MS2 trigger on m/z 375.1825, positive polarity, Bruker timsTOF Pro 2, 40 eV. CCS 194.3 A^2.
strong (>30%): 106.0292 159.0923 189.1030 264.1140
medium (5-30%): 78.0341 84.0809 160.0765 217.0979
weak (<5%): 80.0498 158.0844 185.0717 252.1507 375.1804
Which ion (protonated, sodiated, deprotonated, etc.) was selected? [M+H]+. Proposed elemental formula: C22H22N4O2. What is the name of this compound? N-(8-methylquinolin-5-yl)-1-(pyridine-3-carbonyl)piperidine-2-carboxamide. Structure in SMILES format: Cc1ccc(NC(=O)C2CCCCN2C(=O)c2cccnc2)c2cccnc12.
